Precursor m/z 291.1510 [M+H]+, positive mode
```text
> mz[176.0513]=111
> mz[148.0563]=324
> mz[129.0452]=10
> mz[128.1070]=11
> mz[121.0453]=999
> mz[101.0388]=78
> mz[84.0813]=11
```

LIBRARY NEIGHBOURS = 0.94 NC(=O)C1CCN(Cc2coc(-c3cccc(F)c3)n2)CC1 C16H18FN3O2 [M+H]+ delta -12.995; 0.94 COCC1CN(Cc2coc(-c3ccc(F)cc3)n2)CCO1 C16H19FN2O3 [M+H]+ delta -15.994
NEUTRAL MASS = 290.1431
CANDIDATE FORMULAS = C17H23O2P (+0.5 ppm), C13H20F2N2O3 (-1.6 ppm), C16H19FN2O2 (+2.3 ppm), C11H22N4O3S (+8.5 ppm); 19 CHNOPSFCl formulas within 10 ppm
FORMULA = C16H19FN2O2
FRAGMENTS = 176.0513 C10H7FNO+, 148.0563 C9H7FN+
SMILES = CC1(C)COCCN1Cc1coc(-c2cccc(F)c2)n1
INSTRUMENT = Bruker timsTOF Pro 2
COLLISION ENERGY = 40 eV
CCS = 167.4
